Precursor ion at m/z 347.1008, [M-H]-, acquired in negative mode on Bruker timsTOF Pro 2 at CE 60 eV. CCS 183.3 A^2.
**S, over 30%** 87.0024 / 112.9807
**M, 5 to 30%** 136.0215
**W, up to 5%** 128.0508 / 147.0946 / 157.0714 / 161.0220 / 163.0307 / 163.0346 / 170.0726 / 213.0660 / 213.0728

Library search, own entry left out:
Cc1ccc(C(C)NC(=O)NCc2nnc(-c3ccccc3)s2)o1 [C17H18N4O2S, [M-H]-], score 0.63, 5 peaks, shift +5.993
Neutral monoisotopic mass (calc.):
348.1079
Formula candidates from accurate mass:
C10H19F3N4O4S (+0.5 ppm), C16H20N4OS2 (+0.6 ppm), C11H23F2N2O4PS (-1.0 ppm), C10H20ClF3N6S (-8.6 ppm); 96 CHNOPSFCl formulas within 10 ppm
Which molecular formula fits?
C16H20N4OS2
The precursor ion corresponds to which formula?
C16H19N4OS2-
Label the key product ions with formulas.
87.0024 C2H3N2S-
2D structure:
C1CCSC1(C)CNC(=O)NCc1nnc(-c2ccccc2)s1
